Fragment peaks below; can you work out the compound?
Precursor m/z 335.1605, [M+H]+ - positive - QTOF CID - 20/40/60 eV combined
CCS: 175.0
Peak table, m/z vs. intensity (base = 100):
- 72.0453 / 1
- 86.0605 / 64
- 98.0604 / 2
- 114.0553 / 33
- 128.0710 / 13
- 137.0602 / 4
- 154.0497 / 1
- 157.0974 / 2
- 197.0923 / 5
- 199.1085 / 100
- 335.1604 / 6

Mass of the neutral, [M+H]+ basis: 335.1605 - 1.0073 = 334.1532 Da
Formula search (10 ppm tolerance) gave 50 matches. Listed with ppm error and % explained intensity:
C10H22N8O3S -1.0 ppm, 99%
C17H22N2O5 +1.1 ppm, 99%
C14H23FN2O6 -2.4 ppm, 99%
C12H23ClN6O3 +3.6 ppm, 99%
Fragment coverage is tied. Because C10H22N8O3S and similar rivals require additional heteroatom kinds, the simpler C17H22N2O5 is chosen (+1.1 ppm; RDBE 8).
The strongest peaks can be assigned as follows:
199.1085 C9H15N2O3+, loss of C8H8O2
197.0923 C9H13N2O3+, loss of C8H10O2
128.0710 C6H10NO2+, loss of C11H13NO3
114.0553 C5H8NO2+, loss of C12H15NO3
86.0605 C4H8NO+, loss of C13H15NO4
Top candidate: 1-[2-(8-methoxy-2,3,4,5-tetrahydro-1,4-benzoxazepine-4-carbonyl)morpholin-4-yl]ethan-1-one, C17H22N2O5, SMILES COc1ccc2c(c1)OCCN(C(=O)C1CN(C(C)=O)CCO1)C2
